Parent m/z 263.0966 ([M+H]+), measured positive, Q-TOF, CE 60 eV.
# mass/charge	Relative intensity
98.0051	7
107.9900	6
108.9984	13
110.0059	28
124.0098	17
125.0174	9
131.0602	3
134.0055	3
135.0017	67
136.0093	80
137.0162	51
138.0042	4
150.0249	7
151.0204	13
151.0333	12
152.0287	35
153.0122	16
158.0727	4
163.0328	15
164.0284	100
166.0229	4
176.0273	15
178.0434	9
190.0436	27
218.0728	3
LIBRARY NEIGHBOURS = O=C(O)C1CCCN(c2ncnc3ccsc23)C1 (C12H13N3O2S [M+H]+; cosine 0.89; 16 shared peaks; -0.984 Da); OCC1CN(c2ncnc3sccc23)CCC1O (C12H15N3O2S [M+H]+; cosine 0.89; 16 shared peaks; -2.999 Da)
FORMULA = C12H14N4OS
PRECURSOR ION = C12H15N4OS+
FRAGMENTS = 164.0284 C7H6N3S+, 136.0093 C6H4N2S+, 135.0017 C6H3N2S+
SMILES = NC(=O)C1CCCN(c2ncnc3ccsc23)C1
